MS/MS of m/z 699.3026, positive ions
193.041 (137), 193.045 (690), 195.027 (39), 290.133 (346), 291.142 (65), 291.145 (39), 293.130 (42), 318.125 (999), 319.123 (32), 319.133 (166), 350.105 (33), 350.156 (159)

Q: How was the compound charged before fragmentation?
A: [2M+H]+
Q: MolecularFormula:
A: C17H23N3O3S
Q: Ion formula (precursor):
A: C34H47N6O6S2+
Q: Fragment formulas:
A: 290.133 C15H20N3OS+; 193.041 C9H9N2OS+
Q: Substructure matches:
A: amide; methoxy; thiophene; pyrimidine
Q: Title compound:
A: 1-[4-methoxy-2-(methoxymethyl)-5-methylthieno[2,3-d]pyrimidine-6-carbonyl]azepane
Q: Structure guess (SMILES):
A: COCc1nc(OC)c2c(C)c(C(=O)N3CCCCCC3)sc2n1
Q: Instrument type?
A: Bruker timsTOF Pro 2
Q: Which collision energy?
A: 60 eV
